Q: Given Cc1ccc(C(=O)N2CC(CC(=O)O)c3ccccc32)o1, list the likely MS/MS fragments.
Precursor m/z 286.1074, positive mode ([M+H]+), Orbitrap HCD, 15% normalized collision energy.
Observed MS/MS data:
strong (>30%): 109.028 118.065 286.108
medium (5-30%): 160.076 226.086
weak (<5%): 268.097
